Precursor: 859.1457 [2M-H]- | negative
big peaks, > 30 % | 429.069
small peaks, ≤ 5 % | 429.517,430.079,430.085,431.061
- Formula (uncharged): C19H18N4O4S2
- Give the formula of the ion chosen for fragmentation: C38H35N8O8S4-
- Instrument: Bruker timsTOF Pro 2
- Collision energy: 20 eV
- CCS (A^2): 275.4
